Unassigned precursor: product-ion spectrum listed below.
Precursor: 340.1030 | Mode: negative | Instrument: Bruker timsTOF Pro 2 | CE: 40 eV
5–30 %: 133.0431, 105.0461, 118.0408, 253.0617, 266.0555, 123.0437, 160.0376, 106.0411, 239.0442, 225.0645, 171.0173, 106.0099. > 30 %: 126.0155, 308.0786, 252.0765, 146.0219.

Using [M-H]-, the arithmetic 340.1030 + 1.0073 gives 341.1103 Da for M.
66 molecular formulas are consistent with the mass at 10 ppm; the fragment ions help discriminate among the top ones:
C14H14F3N5O2 +0.9 ppm, 100%
C11H15F4N5O3 -2.4 ppm, 95%
C12H19F3N3O3P -3.9 ppm, 95%
C10H21FN5O3PS +4.7 ppm, 95%
C14H17F2N5OS -5.6 ppm, 97%
Assigned: C14H14F3N5O2; ppm error +0.9; rings + double bonds 9.
Breaking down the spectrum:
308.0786 C13H9F3N5O-, loss of methanol (CH4O)
253.0617 C12H8F3N2O-, loss of C2H5N3O
239.0442 C11H6F3N2O-, loss of C3H7N3O
225.0645 C11H8F3N2-, loss of C3H5N3O2
146.0219 C6H3F3N-, loss of C8H10N4O2
126.0155 C6H2F2N-, loss of C8H11FN4O2
118.0408 C6H4N3-, loss of C8H9F3N2O2
106.0411 C5H4N3-, loss of C9H9F3N2O2
105.0461 C6H5N2-, loss of C8H8F3N3O2
Which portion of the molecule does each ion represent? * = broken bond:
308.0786 *C1CN(C(=O)c2cccc(C(F)(F)F)n2)CC1c1c[nH]nn1
239.0442 *C1CN(C(=O)c2cccc(C(F)(F)F)n2)CC1*
146.0219 *c1cccc(C(F)(F)F)n1
This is 2-[(3S,4S)-3-methoxy-4-(1H-1,2,3-triazol-4-yl)pyrrolidine-1-carbonyl]-6-(trifluoromethyl)pyridine (C14H14F3N5O2): COC1CN(C(=O)c2cccc(C(F)(F)F)n2)CC1c1c[nH]nn1
